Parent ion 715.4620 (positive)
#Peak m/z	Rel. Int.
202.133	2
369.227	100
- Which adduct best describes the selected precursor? [2M+Na]+
- Neutral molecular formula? C19H30N4O2
- What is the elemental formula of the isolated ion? C38H60N8NaO4+
- SMILES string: CC(=O)NC(C(=O)N1CCCCC1Cn1cc(C)cn1)C1CCCC1
- MS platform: Bruker timsTOF Pro 2
- Energy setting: 60 eV
- CCS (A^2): 269.5
